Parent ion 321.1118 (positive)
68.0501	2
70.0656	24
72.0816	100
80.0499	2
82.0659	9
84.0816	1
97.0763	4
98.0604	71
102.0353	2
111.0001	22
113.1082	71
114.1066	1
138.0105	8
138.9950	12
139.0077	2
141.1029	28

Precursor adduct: [M+H]+. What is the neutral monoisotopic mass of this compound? 320.1040. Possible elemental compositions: C7H19Cl2FN8O (+0.7 ppm), C15H17ClN4O2 (+1.6 ppm), C10H19F3N2O4S (+8.6 ppm); 69 CHNOPSFCl formulas within 10 ppm. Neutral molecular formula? C15H17ClN4O2. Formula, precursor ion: C15H18ClN4O2+. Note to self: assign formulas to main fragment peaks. 113.1082 C6H13N2+, 98.0604 C5H8NO+, 72.0816 C4H10N+. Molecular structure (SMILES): CN1CCC(N(C)Cc2noc(-c3cccc(Cl)c3)n2)C1=O. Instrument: Bruker timsTOF Pro 2. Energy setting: 60 eV. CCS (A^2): 173.0.
